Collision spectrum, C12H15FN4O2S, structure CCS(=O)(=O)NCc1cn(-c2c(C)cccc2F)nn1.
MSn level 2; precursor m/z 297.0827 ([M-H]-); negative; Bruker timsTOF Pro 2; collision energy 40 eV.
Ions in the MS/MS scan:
strong (>30%): 108.013 [C2H6NO2S-] 128.050 147.049 148.055
medium (5-30%): 78.973 [HNO2S-] 79.981 [H2NO2S-] 155.062 [C10H7N2-] 175.068 [C10H8FN2-]
Collision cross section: 170.9
